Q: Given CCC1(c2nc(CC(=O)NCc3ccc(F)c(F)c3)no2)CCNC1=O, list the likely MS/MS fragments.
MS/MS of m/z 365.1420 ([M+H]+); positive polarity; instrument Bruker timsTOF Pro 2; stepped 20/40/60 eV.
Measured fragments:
LARGE (above 30% of base peak): 127.036
MEDIUM (5-30%): 365.143	112.076	196.109
SMALL (below 5%): 101.020	226.079	107.030	139.087
